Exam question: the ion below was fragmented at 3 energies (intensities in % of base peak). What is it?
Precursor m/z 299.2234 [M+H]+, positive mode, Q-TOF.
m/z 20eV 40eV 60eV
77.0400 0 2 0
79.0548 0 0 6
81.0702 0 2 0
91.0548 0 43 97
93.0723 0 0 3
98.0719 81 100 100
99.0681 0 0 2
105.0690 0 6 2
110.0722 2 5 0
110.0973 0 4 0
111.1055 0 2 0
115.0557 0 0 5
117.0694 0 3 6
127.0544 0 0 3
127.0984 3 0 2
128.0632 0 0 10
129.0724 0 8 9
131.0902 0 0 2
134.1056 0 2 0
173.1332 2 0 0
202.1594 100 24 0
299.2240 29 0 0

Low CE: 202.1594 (C14H20N+) most intense. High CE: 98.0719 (C4H8N3+) most intense.
Q: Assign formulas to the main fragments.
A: 202.1594 C14H20N+, 128.0632 C10H8+, 98.0719 C4H8N3+, 91.0548 C7H7+
Q: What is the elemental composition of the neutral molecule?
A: C18H26N4
Q: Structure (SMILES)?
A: Cc1nnc(CNC2CCCCC2Cc2ccccc2)n1C
